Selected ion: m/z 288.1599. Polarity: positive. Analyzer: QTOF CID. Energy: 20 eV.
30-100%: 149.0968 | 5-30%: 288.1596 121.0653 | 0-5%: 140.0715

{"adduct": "[M+H]+", "candidate_formulas": "C9H23ClFN5O2 (+0.7 ppm), C17H21NO3 (+1.7 ppm), C10H18FN7O2 (+7.0 ppm); 15 CHNOPSFCl formulas within 10 ppm", "formula": "C17H21NO3", "precursor_ion": "C17H22NO3+", "fragments": "149.0968 C10H13O+; 121.0653 C8H9O+", "groups": "amide, methoxy, benzene ring, furan", "smiles": "CCN(C(=O)c1ccoc1)C(C)Cc1ccc(OC)cc1"}
